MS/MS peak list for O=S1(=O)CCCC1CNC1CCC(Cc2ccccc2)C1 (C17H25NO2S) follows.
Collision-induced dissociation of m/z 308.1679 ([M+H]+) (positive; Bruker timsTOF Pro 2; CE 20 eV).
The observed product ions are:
over 30%: 308.1686 [C17H26NO2S+], 150.0591 [C5H12NO2S+]
5 to 30%: 159.1176 [C12H15+], 91.0549 [C7H7+]
up to 5%: 133.0325 [C5H9O2S+], 81.0709 [C6H9+]
Collision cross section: 176.9
